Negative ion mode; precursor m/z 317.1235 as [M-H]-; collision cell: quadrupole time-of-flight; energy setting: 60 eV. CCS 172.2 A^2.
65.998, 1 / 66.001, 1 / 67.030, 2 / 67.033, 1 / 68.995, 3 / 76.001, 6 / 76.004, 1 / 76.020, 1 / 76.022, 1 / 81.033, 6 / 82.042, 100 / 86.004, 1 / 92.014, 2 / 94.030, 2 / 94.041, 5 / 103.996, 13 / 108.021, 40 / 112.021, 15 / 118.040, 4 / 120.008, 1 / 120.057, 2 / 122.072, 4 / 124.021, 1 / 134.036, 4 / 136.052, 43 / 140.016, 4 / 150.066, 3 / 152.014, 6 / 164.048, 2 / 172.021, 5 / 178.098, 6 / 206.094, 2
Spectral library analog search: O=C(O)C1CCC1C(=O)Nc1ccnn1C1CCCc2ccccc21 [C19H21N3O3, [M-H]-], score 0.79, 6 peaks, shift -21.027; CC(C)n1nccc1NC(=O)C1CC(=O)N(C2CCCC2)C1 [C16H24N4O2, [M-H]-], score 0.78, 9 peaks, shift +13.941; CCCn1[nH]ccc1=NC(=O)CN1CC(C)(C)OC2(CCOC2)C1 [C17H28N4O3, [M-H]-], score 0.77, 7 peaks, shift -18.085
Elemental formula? C13H17F3N4O2
Rings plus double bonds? 6
Structural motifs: amide, lactam, pyrazole, trifluoromethyl
Structure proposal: C(N1CC(C(=O)Nc2ccnn2C(C)C)CC1=O)C(F)(F)F
Identify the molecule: 5-oxo-N-[1-(propan-2-yl)-1H-pyrazol-5-yl]-1-(2,2,2-trifluoroethyl)pyrrolidine-3-carboxamide
